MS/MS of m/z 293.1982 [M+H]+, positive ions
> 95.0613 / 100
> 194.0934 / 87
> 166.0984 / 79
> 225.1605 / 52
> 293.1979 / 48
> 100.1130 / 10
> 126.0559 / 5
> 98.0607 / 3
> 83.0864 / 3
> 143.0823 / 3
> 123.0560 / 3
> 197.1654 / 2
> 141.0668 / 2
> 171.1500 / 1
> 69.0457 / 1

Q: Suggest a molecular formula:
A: C15H24N4O2
Q: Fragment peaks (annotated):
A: 225.1605 C12H21N2O2+, 194.0934 C9H12N3O2+, 166.0984 C8H12N3O+, 100.1130 C6H14N+, 95.0613 C5H7N2+
Q: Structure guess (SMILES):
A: CC(C(=O)N(C)CC(=O)N1CCCC1(C)C)n1cccn1
Q: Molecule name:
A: N-[2-(2,2-dimethylpyrrolidin-1-yl)-2-oxoethyl]-N-methyl-2-(1H-pyrazol-1-yl)propanamide
Q: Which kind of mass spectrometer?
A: Bruker timsTOF Pro 2
Q: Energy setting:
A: stepped 20/40/60 eV
Q: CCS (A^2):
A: 167.0
